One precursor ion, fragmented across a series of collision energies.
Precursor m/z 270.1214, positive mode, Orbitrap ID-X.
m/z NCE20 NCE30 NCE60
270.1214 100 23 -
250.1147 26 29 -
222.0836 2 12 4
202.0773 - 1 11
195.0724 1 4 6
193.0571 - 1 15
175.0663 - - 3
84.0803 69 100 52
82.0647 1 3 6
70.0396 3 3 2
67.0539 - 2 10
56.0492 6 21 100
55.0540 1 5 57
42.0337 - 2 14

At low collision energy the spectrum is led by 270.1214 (C13H15F3N3+); at high energy, 56.0492 (C3H6N+) takes over.
adduct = [M+H]+
fragments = 250.1147 C13H14F2N3+, 222.0836 C11H10F2N3+, 202.0773 C11H9FN3+, 193.0571 C10H7F2N2+, 84.0803 C5H10N+, 56.0492 C3H6N+, 55.0540 C4H7+, 42.0337 C2H4N+
formula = C13H14F3N3
smiles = FC(F)(F)c1nc2ccccc2n1C1CCNCC1
